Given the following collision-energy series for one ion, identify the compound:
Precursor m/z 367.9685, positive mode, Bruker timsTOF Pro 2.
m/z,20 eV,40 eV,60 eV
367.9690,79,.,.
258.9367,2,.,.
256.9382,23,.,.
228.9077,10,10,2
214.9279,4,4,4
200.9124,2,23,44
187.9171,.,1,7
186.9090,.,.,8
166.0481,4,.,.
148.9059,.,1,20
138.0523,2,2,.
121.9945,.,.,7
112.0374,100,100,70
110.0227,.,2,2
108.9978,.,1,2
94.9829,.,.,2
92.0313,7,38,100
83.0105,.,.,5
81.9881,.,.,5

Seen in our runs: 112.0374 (C3H5F3N+) tops the low-energy scan, 92.0313 (C3H4F2N+) tops the high-energy scan.
1. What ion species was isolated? [M+H]+
2. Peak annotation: 256.9382 C8H6BrN2OS+; 228.9077 C6H2BrN2OS+; 112.0374 C3H5F3N+; 92.0313 C3H4F2N+
3. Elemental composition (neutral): C11H9BrF3N3OS
4. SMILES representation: c1(-c2cc(Br)cs2)noc(C2CN(CC(F)(F)F)C2)n1
